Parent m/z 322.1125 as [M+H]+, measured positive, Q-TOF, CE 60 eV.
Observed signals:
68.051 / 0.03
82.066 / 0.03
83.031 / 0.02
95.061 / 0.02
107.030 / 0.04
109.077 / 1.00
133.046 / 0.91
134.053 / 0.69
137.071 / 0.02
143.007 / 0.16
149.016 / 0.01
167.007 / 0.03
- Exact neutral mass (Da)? 321.1044
- Formula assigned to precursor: C16H18ClFN3O+
- Neutral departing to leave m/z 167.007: C7H13N3O
- Elemental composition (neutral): C16H17ClFN3O
- Calc. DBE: 9
- Substructures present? amide; benzene ring; pyrazole; aryl fluoride; aryl chloride
- Output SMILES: Cc1n[nH]c(C)c1CC(=O)NC1CC1c1ccc(Cl)c(F)c1
